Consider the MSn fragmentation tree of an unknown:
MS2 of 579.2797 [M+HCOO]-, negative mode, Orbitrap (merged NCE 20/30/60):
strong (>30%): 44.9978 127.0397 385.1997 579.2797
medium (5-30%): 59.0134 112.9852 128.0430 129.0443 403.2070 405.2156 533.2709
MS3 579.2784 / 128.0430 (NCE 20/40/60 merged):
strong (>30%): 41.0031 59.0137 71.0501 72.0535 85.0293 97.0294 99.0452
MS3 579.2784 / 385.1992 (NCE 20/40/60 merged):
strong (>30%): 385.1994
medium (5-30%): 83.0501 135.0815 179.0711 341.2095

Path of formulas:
C30H43O11-, minus C7H14O6 gives C23H29O5-
Question: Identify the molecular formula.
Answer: C29H42O9
Question: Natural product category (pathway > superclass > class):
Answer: Terpenoids > Steroids
Question: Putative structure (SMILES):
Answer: O1CC(C2CCC3(O)C4CCC5(O)CC(OC6CC(O)C(O)C(C)O6)CCC5(C=O)C4CCC23C)=CC1=O
Question: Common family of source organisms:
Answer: Brassicaceae
